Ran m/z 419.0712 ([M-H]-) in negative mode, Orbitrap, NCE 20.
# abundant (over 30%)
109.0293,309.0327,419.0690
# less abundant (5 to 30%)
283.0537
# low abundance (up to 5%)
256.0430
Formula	C22H16N2O5S
Fragments	309.0327 C16H9N2O3S-; 283.0537 C15H11N2O2S-; 109.0293 C6H5O2-
Groups	amide; phenol; benzene ring; thiazole
Name	COH29
Smiles	O=C(Nc1nc(-c2ccc(O)c(O)c2)c(-c2ccccc2)s1)c1ccc(O)c(O)c1
